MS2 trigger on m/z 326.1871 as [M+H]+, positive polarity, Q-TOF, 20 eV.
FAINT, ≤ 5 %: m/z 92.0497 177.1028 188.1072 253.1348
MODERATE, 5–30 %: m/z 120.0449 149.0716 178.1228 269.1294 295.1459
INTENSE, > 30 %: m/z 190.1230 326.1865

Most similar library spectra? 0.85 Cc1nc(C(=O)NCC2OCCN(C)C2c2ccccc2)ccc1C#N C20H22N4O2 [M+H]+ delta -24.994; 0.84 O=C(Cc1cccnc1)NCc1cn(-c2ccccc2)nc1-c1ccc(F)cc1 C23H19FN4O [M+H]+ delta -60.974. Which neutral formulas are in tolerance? C19H23N3O2 (+2.4 ppm), C9H24FN9OS (-3.2 ppm), C14H21F2N7 (-8.7 ppm); 28 CHNOPSFCl formulas within 10 ppm. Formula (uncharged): C19H23N3O2. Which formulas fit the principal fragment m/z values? 190.1230 C12H16NO+; 178.1228 C11H16NO+; 120.0449 C7H6NO+. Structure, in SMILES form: Cc1ncccc1C(=O)NCC1OCCN(C)C1c1ccccc1. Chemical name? 2-methyl-N-{[(2S,3S)-4-methyl-3-phenylmorpholin-2-yl]methyl}pyridine-3-carboxamide.
